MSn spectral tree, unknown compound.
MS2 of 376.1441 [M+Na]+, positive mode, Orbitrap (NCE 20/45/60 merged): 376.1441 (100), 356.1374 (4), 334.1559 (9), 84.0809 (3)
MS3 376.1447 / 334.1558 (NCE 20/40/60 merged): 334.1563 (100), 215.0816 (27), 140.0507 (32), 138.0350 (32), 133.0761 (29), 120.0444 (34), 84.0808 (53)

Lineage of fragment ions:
C17H21F2N3NaO3+, minus FNa gives C17H21FN3O3+
Formula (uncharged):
C17H21F2N3O3
Best-matching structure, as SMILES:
O=C(NC1CC1)C1CCCN(C(=O)c2cccc(OCC(F)F)n2)C1
